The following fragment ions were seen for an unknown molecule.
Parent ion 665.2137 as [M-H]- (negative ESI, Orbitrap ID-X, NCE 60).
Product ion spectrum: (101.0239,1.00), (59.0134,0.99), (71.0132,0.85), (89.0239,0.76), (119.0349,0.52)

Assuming [M-H]-, subtracting the adduct gives 665.2137 + 1.0073 = 666.2210 Da for the neutral.
565 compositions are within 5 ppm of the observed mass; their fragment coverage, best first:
C30H44Cl2O12 0.0 ppm, 100%
C27H32F2N8O10 0.0 ppm, 100%
C29H44ClO13P +0.3 ppm, 100%
C29H35F5N2O10 -0.3 ppm, 100%
C24H42O21 -1.3 ppm, 100%
Rather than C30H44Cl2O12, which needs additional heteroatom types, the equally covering C24H42O21 is selected (-1.3 ppm, RDBE 4).
Working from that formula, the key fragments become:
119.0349 C4H7O4-, loss of C20H34O17
101.0239 C4H5O3-, loss of C20H36O18
89.0239 C3H5O3-, loss of C21H36O18
71.0132 C3H3O2-, loss of C21H38O19
59.0134 C2H3O2-, loss of C22H38O19; acetate or sugar cross-ring ion
Hit: Isomaltotetraose, C24H42O21, OCC1OC(OCC2OC(OCC3OC(OCC4OC(O)C(O)C(O)C4O)C(O)C(O)C3O)C(O)C(O)C2O)C(O)C(O)C1O
Biosynthetic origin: Carbohydrates; Saccharides; Polysaccharides
Which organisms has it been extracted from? Lentinula edodes
